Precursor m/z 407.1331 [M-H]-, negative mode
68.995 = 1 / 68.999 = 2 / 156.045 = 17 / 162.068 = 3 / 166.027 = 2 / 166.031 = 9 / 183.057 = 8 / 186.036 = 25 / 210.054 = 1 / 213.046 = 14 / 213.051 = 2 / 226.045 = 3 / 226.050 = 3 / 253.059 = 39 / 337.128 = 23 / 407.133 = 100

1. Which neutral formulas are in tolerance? C19H19F3N4O3 (-1.3 ppm), C14H28ClF3N4S2 (+1.9 ppm), C12H28N2O11S (-2.5 ppm); 177 CHNOPSFCl formulas within 10 ppm
2. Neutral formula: C19H19F3N4O3
3. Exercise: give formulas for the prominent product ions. 337.128 C16H16F3N4O-, 253.059 C12H8F3N2O-, 183.057 C11H7N2O-
4. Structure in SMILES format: c1(C(F)(F)F)ccccc1-n1nc(C(=O)NC2CCCC2C(N)=O)c(=O)cc1C
5. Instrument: Bruker timsTOF Pro 2
6. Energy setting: 20/40/60 eV combined
7. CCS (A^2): 194.4
